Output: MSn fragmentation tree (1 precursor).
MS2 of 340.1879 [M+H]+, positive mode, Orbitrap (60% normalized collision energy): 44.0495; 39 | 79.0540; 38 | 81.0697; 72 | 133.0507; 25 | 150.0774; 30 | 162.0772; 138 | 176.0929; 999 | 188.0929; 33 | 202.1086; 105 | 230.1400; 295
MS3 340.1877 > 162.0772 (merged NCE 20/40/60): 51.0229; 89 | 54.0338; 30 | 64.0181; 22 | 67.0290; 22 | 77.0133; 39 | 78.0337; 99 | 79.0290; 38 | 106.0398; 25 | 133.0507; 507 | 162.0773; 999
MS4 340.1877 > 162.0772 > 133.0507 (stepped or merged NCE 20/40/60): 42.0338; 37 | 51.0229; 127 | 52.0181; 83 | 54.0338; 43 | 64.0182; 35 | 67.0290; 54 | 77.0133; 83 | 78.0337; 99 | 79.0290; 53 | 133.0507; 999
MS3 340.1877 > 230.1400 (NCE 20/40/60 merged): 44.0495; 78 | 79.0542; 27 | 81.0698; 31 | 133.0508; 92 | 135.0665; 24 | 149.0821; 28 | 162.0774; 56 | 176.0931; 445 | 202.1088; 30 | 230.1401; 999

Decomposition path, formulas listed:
C17H22N7O+ -(C10H14N2O)-> C7H8N5+ -(CH3N)-> C6H5N4+
C17H22N7O+ -(C5H6N2O)-> C12H16N5+
Formula: C17H21N7O
Smiles: Cc1cnc(OCC2CCCN(c3ncnc4c3cnn4C)C2)nc1
